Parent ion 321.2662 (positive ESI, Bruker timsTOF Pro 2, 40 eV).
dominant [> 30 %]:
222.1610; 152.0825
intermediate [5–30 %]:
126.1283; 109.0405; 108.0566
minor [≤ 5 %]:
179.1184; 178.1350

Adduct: [M+H]+
Formula: C18H32N4O
Smiles: C(=O)(NCCN1CCCCC1C)c1cc(C)n(C(CC)CC)n1
Name: 5-methyl-N-[2-(2-methylpiperidin-1-yl)ethyl]-1-(pentan-3-yl)-1H-pyrazole-3-carboxamide
